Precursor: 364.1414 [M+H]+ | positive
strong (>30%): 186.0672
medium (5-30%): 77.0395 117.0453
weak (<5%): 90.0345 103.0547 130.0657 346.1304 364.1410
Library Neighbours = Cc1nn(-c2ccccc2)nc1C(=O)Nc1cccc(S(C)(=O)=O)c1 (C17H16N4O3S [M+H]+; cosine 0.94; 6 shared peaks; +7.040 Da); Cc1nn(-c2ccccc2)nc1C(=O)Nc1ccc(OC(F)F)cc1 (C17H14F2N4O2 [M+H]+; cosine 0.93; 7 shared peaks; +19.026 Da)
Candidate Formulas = C12H23ClN7O2P (+0.5 ppm), C19H17N5O3 (+2.7 ppm), C18H22ClF4N (-9.8 ppm); 86 CHNOPSFCl formulas within 10 ppm
Formula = C19H17N5O3
Precursor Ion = C19H18N5O3+
Fragments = 186.0672 C10H8N3O+, 117.0453 C7H5N2+, 77.0395 C6H5+
Groups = amide; lactam; benzene ring
Smiles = Cc1nn(-c2ccccc2)nc1C(=O)Nc1ccc2c(c1)NC(=O)C(C)O2
Instrument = Bruker timsTOF Pro 2
Collision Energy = 20/40/60 eV combined
